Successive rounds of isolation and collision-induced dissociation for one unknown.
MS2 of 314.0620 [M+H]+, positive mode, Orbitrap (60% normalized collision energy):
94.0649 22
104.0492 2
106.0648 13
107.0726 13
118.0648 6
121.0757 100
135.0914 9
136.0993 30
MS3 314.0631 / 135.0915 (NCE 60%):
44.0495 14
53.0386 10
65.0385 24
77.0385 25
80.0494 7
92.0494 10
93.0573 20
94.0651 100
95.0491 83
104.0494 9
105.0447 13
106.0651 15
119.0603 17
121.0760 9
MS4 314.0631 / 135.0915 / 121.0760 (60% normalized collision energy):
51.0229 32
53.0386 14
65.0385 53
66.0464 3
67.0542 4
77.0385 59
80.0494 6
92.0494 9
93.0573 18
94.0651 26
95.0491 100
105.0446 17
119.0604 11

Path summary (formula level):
C12H16N3O3S2+, minus C4H5NO3S2 gives C8H11N2+, minus CH2 gives C7H9N2+
Formula: C12H15N3O3S2
Smiles: c1cccc(NS(=O)(=O)c2cc(OC)ns2)c1N(C)C
